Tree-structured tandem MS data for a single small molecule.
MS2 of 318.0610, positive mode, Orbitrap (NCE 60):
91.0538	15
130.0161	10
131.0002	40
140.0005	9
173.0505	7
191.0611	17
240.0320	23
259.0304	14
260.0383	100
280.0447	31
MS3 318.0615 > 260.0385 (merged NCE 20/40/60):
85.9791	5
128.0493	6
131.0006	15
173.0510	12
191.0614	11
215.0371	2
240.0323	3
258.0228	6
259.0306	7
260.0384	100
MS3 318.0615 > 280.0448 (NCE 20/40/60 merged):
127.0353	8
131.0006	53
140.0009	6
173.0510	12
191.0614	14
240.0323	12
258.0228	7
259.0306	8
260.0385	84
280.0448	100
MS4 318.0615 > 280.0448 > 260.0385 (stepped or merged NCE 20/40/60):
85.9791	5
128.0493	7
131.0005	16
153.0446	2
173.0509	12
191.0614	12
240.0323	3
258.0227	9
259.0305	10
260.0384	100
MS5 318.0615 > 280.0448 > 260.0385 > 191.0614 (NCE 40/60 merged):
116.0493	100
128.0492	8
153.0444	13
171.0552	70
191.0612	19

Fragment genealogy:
C13H12ClF3N3O+ -(F2H4O)-> C13H8ClFN3+
C13H12ClF3N3O+ -(FH3O)-> C13H9ClF2N3+ -(FH)-> C13H8ClFN3+
Q: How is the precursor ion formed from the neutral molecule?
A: [M+H]+
Q: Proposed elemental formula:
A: C13H11ClF3N3O
Q: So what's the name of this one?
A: 3-[(5-Chloropyrimidin-2-yl)amino]-1,1,1-trifluoro-2-phenylpropan-2-ol
Q: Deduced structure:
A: OC(CNc1ncc(Cl)cn1)(c1ccccc1)C(F)(F)F
